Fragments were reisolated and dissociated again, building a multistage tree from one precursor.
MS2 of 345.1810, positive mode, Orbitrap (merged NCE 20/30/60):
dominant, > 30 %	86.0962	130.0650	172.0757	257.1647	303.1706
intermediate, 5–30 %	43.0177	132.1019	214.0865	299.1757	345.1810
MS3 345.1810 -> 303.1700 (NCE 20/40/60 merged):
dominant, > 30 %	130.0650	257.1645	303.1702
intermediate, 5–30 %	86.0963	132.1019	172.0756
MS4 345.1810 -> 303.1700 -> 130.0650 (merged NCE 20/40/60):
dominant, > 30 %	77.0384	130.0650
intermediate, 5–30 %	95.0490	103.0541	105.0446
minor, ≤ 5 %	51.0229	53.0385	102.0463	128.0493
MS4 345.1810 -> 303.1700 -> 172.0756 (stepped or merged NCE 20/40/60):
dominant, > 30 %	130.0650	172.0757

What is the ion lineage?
C19H25N2O4+ -(C2H2O)-> C17H23N2O3+ -(C8H15NO3)-> C9H8N+
C19H25N2O4+ -(C2H2O)-> C17H23N2O3+ -(C6H13NO2)-> C11H10NO+
- Adduct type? [M+H]+
- So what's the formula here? C19H24N2O4
- Based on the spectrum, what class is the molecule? Organic acids and derivatives > Carboxylic acids and derivatives > Amino acids, peptides, and analogues
- Structural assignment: c1ccc2c(c1)c(C(C)=O)cn2CCC(=O)NC(CC(C)C)C(=O)O
